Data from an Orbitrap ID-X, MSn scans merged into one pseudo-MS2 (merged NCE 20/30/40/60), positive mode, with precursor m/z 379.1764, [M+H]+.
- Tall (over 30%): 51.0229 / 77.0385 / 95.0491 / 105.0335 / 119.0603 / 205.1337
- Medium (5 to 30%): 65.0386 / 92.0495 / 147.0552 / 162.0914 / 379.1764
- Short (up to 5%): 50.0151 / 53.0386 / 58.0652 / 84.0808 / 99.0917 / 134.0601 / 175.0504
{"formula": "C21H22N4O3", "rdbe": "13", "smiles": "O=C(Cn1c(=O)[nH]c2ccccc21)N1CCCN(C(=O)c2ccccc2)CC1"}
